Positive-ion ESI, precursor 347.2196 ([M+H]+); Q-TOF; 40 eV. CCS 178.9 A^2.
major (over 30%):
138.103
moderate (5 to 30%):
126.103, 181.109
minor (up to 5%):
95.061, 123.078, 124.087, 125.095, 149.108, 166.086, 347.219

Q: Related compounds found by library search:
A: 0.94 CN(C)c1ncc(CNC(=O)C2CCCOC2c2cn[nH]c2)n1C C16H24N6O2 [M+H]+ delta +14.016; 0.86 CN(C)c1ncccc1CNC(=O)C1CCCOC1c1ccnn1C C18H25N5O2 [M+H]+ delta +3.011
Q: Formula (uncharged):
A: C17H26N6O2
Q: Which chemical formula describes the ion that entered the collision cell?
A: C17H27N6O2+
Q: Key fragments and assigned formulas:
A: 181.109 C8H13N4O+; 138.103 C7H12N3+; 126.103 C6H12N3+
Q: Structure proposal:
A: c1nc(N(C)C)n(C)c1CNC(=O)C1CCCOC1c1cnn(C)c1
